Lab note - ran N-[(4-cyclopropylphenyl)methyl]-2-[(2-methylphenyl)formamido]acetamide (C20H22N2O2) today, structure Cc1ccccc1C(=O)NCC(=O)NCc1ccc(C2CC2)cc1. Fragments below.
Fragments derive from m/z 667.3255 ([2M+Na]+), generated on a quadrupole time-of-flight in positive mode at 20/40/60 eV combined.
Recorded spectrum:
[345.1584,"100" | 168.1005,"4"]
